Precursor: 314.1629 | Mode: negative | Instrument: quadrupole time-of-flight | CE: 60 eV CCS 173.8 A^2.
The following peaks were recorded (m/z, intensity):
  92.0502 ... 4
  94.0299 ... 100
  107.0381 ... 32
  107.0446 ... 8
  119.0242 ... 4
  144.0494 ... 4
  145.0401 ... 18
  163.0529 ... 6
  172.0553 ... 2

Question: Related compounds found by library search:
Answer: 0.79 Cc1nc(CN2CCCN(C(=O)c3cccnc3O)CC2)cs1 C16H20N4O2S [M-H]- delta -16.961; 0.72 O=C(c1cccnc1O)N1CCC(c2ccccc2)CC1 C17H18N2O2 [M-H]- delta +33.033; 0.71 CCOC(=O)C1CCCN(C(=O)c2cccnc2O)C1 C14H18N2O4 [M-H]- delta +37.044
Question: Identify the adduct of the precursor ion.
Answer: [M-H]-
Question: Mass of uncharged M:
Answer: 315.1695
Question: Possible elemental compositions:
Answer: C16H21N5O2 (+2.1 ppm), C15H25NO6 (+6.3 ppm), C14H20F3N5 (+9.8 ppm); 24 CHNOPSFCl formulas within 10 ppm
Question: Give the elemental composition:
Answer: C16H21N5O2
Question: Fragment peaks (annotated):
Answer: 163.0529 C8H7N2O2-; 145.0401 C8H5N2O-; 119.0242 C6H3N2O-; 94.0299 C5H4NO-; 92.0502 C6H6N-
Question: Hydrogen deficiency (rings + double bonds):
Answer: 9
Question: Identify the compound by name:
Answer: 3-{4-[(1-methyl-1H-imidazol-2-yl)methyl]-1,4-diazepane-1-carbonyl}pyridin-2-ol
Question: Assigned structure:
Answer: Cn1ccnc1CN1CCCN(C(=O)c2cccnc2O)CC1
